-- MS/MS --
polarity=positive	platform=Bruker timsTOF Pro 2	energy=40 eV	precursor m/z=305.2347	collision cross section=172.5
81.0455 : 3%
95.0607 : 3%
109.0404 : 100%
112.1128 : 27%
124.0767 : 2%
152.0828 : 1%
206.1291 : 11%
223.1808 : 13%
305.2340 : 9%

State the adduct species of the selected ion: [M+H]+
Elemental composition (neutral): C17H28N4O
Putative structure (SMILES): C1CC(C)CCN1CC1CCCN(C(=O)c2cncn2C)C1
